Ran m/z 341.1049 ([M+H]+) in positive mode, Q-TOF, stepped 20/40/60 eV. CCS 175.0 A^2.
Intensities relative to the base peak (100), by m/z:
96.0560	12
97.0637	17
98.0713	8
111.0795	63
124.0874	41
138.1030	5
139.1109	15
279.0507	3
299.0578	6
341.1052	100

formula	C15H15F3N4S
name	4-{[(5-methyl-4-propyl-4H-1,2,4-triazol-3-yl)methyl]sulfanyl}-2-(trifluoromethyl)benzonitrile
smiles	CCCn1c(C)nnc1CSc1ccc(C#N)c(C(F)(F)F)c1
